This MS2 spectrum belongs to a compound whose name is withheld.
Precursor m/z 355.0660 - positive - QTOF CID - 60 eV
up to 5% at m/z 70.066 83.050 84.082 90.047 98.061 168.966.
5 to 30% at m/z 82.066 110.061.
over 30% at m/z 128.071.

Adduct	[M+H]+
Formula	C15H19BrN2O3
Smiles	CN(Cc1ccccc1Br)C(=O)CN1CCC(C(=O)O)C1
